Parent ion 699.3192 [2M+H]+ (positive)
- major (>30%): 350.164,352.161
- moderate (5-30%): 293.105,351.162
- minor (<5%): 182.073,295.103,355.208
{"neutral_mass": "349.1557", "formula": "C18H24ClN3O2", "smiles": "CCN1CC(C(=O)N2CCN(Cc3ccccc3Cl)CC2)CC1=O", "instrument": "Bruker timsTOF Pro 2", "collision_energy": "40 eV", "ccs": "265.3"}
